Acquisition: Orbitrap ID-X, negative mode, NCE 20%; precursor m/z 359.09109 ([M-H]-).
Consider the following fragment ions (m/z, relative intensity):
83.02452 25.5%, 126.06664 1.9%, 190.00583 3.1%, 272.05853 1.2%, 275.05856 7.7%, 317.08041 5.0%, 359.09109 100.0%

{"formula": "C17H17ClN4O3", "smiles": "Cc1nc(C2CN(C(=O)Cc3c[nH]c4ccc(Cl)cc34)CCO2)no1"}
